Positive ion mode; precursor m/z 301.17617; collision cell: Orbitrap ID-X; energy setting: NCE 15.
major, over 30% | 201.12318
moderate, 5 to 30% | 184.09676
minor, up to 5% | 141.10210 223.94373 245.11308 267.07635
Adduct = [M+H]+
Formula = C14H24N2O5
Smiles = COC(=O)C(CC1CCCNC1=O)NC(=O)OC(C)(C)C
